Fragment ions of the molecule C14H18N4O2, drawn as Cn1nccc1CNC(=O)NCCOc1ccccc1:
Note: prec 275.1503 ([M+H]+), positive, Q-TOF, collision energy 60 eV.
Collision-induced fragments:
95.0609 <100> (C5H7N2+)
83.0609 <13> (C4H7N2+)
110.0718 <9> (C5H8N3+)
138.0664 <6> (C6H8N3O+)
81.0454 <4> (C4H5N2+)
68.0502 <3>
82.0524 <3> (C4H6N2+)
77.0393 <2> (C6H5+)
Ion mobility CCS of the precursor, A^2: 163.9
